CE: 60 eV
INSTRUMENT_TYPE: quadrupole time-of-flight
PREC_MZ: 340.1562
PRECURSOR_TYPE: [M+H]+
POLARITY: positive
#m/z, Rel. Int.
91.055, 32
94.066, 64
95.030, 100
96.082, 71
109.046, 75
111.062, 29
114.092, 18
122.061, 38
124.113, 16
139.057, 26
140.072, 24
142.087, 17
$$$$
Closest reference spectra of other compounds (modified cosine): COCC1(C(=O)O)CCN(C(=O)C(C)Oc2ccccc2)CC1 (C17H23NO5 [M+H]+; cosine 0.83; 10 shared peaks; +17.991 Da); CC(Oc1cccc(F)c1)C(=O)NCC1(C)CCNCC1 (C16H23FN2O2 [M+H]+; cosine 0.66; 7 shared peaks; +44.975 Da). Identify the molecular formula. C17H22FNO5. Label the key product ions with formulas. 142.087 C7H12NO2+; 139.057 C8H8FO+; 114.092 C6H12NO+; 111.062 C7H8F+; 109.046 C7H6F+; 96.082 C6H10N+; 95.030 C6H4F+. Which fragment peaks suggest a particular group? 109.046 = fluorobenzyl. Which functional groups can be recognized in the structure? carboxylic acid, amide, methoxy, benzene ring, piperidine, aryl fluoride. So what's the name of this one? 1-[2-(3-fluorophenoxy)propanoyl]-4-(methoxymethyl)piperidine-4-carboxylic acid. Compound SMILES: C1CN(C(=O)C(C)Oc2cccc(F)c2)CCC1(COC)C(=O)O.
